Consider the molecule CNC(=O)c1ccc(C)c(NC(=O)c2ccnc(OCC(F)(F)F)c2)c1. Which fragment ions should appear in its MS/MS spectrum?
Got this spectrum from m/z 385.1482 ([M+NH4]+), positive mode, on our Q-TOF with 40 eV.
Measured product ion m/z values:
big peaks (>30%): [337.079]
mid-size peaks (5-30%): [309.085, 311.101, 204.027]
small peaks (<5%): [176.033, 281.088]
CCS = 266.2
